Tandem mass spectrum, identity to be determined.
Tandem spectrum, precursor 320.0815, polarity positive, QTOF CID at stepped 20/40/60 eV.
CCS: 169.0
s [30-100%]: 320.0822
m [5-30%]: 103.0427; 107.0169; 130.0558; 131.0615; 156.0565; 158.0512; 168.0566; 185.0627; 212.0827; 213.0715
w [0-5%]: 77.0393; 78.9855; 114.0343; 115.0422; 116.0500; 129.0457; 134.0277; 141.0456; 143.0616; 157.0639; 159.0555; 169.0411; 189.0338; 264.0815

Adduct [M+H]+ -> M = 320.0815 - 1.0073 = 319.0742 Da
Of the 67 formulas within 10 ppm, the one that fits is C13H13N5O3S (+1.0 ppm, RDBE 10).
Reading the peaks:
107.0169 C3H7O2S+, loss of C10H7N5O
78.9855 CH3O2S+, loss of C12H11N5O
77.0393 C6H5+, loss of C7H9N5O3S; phenyl
Fragment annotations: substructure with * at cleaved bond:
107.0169 *CCS(C)(=O)=O
78.9855 *S(C)(=O)=O
77.0393 *c1ccccc1
These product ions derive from CS(=O)(=O)CCn1cnc2c(nnn2-c2ccccc2)c1=O, molecular formula C13H13N5O3S.
